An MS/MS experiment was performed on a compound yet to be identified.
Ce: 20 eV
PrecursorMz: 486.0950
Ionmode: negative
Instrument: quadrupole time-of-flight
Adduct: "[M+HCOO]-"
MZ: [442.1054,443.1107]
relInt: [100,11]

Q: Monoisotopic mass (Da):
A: 441.0970
Q: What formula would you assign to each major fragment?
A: 442.1054 C19H19F3N3O4S-
Q: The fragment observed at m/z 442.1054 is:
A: C19H19F3N3O4S-
Q: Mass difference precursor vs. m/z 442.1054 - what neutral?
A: CO2
Q: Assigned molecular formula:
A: C19H18F3N3O4S
Q: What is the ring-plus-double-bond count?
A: 11
Q: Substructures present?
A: methoxy, sulfonamide, benzene ring, pyridine, piperidine, trifluoromethyl
Q: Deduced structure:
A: o1nc(-c2ccccc2)c2cc(S(=O)(=O)N3CCCC(OC)(C(F)(F)F)C3)cnc12
